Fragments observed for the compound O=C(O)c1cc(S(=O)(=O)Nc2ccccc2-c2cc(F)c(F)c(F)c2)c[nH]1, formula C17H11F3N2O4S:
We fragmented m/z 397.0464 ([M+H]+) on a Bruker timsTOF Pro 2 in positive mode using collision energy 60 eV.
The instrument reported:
big peaks (> 30 %): 155.975; 202.046; 203.054; 204.062; 222.053; 223.060 | mid-size peaks (5–30 %): 92.013; 108.009; 120.018; 222.050 | small peaks (≤ 5 %): 108.007; 184.056; 184.063; 206.026; 221.043; 221.047; 221.052; 224.059
CCS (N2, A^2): 178.0
